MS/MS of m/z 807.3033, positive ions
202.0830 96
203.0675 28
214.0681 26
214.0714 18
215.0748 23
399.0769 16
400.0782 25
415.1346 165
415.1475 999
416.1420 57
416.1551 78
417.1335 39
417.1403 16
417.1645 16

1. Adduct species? [2M+Na]+
2. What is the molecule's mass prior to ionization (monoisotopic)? 392.1558
3. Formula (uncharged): C23H24N2O2S
4. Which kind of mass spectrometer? Bruker timsTOF Pro 2
5. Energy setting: 60 eV
6. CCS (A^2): 266.7
